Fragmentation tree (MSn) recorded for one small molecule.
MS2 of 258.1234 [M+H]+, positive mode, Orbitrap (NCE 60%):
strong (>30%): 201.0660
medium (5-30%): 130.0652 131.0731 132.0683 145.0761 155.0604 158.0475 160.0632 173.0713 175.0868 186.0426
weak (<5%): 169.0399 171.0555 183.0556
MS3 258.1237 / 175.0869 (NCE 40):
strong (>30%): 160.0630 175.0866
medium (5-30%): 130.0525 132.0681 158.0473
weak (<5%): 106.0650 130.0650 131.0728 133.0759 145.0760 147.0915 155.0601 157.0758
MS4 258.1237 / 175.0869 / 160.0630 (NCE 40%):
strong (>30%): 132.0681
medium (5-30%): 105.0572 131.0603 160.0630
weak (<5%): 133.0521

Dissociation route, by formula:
C14H16N3O2+, minus C4H5NO gives C10H11N2O+, minus CH3 gives C9H8N2O+
{"formula": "C14H15N3O2", "smiles": "Cn1c(=O)ccc2ccc(NC(=O)NC3CC3)cc21"}
